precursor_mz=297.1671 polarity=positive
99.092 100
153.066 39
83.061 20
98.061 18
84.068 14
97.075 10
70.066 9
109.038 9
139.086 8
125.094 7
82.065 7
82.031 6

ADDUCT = [M+H]+
NEUTRAL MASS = 296.1597
CANDIDATE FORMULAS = C12H20N6O3 (+0.5 ppm), C12H28N2O2S2 (+2.0 ppm), C16H24O5 (-8.6 ppm), C10H19F3N6O (+8.7 ppm), C12H20F4N4 (-8.7 ppm); 21 CHNOPSFCl formulas within 10 ppm
FORMULA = C12H20N6O3
PRECURSOR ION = C12H21N6O3+
FRAGMENTS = 153.066 C7H9N2O2+, 99.092 C5H11N2+, 83.061 C4H7N2+
SMILES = CNC(=O)NCC(=O)N1CCN(Cc2noc(C)n2)CC1
INSTRUMENT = Bruker timsTOF Pro 2
COLLISION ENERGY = 60 eV
CCS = 163.0
